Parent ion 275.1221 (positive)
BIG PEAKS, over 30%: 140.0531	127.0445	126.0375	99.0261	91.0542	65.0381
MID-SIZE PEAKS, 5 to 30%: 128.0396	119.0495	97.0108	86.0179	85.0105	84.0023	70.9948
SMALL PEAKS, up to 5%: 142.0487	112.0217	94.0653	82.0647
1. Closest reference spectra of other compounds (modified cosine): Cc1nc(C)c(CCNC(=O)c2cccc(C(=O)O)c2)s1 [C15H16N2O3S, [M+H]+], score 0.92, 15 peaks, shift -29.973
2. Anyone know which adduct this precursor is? [M+H]+
3. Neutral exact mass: 274.1140
4. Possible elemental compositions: C15H18N2OS (+3.1 ppm), C11H18N2O6 (-6.1 ppm), C12H16F2N2O3 (+7.0 ppm); 26 CHNOPSFCl formulas within 10 ppm
5. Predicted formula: C15H18N2OS
6. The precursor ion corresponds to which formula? C15H19N2OS+
7. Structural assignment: Cc1ccc(C(=O)NCCc2sc(C)nc2C)cc1
8. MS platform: Bruker timsTOF Pro 2
9. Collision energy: 60 eV
10. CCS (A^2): 164.2
